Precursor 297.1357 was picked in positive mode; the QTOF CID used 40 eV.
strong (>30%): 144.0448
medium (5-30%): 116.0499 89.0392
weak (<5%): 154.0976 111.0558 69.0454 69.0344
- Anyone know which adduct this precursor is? [M+H]+
- Elemental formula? C16H16N4O2
- Assign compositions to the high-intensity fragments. 144.0448 C9H6NO+; 116.0499 C8H6N+; 69.0454 C3H5N2+
- Structure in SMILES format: O=C(NC1CC(O)C1n1cccn1)c1cc2ccccc2[nH]1
